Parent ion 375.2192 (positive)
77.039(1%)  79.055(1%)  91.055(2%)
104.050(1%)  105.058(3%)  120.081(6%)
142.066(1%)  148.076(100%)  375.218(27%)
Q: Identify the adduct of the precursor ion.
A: [M+H]+
Q: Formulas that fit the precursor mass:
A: C23H26N4O (+3.4 ppm), C14H32ClFN4O4 (+6.2 ppm), C20H32F2O2S (+7.5 ppm); 50 CHNOPSFCl formulas within 10 ppm
Q: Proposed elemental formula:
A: C23H26N4O
Q: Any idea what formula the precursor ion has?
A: C23H27N4O+
Q: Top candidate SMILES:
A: C(c1cccc2cccnc12)N1CCN(C(=O)c2ccc(N(C)C)cc2)CC1
Q: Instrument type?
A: Bruker timsTOF Pro 2
Q: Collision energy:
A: 20/40/60 eV combined
Q: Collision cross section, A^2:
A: 197.5
